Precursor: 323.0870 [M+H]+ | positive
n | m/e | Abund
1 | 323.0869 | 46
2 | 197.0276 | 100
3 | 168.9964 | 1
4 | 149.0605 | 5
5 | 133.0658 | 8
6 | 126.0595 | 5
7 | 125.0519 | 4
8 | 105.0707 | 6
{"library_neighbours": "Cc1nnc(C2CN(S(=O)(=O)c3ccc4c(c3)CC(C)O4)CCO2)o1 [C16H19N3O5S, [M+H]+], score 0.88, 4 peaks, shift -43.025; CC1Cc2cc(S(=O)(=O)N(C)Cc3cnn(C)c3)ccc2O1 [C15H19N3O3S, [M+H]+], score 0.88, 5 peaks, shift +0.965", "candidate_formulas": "C8H15FN8OS2 (+0.9 ppm), C23H11FO (+1.0 ppm), C15H15FN2O3S (+3.0 ppm), C8H15F4N4O3P (-6.4 ppm), C12H16F6OS (-8.9 ppm); 88 CHNOPSFCl formulas within 10 ppm", "formula": "C15H15FN2O3S", "precursor_ion": "C15H16FN2O3S+", "fragments": "197.0276 C9H9O3S+, 125.0519 C6H6FN2+", "rdbe": "9", "groups": "sulfonamide; benzene ring; pyridine; aryl fluoride", "smiles": "c12cccc(S(=O)(=O)N(C)c3ccc(F)cn3)c1OC(C)C2", "instrument": "Bruker timsTOF Pro 2", "collision_energy": "20 eV", "ccs": "163.1"}
